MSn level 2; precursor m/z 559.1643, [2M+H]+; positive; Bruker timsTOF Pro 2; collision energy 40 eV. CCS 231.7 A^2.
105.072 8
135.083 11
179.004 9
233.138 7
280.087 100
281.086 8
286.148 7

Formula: C11H13N5O2S
Smiles: COC1CCN(C(=O)c2csc(-c3nnc[nH]3)n2)C1
